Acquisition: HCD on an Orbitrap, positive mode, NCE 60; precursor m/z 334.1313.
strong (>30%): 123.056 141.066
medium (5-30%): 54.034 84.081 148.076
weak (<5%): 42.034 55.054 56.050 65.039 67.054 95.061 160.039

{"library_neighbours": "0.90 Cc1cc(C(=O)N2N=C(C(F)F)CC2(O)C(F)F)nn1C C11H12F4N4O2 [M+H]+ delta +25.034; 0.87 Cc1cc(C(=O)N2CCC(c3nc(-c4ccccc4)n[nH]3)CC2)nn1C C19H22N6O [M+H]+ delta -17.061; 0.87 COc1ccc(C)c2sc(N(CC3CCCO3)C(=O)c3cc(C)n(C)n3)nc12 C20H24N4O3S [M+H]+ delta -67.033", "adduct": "[M+H]+", "formula": "C17H20ClN3O2", "fragments": "148.076 C9H10NO+; 123.056 C6H7N2O+; 84.081 C5H10N+; 56.050 C3H6N+; 54.034 C3H4N+", "smiles": "Cc1[nH]nc(C(=O)N2CCC(Oc3ccccc3Cl)CC2)c1C"}
